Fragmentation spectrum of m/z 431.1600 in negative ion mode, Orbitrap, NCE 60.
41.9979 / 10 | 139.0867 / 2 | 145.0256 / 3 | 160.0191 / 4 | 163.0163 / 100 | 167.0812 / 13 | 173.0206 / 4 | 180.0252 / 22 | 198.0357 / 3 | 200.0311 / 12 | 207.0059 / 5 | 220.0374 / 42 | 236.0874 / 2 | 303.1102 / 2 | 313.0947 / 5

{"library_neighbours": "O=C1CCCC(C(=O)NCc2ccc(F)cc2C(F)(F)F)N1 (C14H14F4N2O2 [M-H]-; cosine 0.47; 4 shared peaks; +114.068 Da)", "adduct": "[M-H]-", "neutral_mass": "432.1672", "candidate_formulas": "C20H24F4N2O4 (+0.1 ppm), C20H25ClN6O3 (-0.9 ppm), C17H25F5N2O5 (-2.5 ppm), C29H24N2S (+2.9 ppm), C13H30ClN6O6P (+4.6 ppm); 97 CHNOPSFCl formulas within 5 ppm", "formula": "C20H24F4N2O4", "smiles": "CC(C)(C)OC(=O)N1CCC(C(=O)NCC(=O)c2ccc(F)c(C(F)(F)F)c2)CC1"}
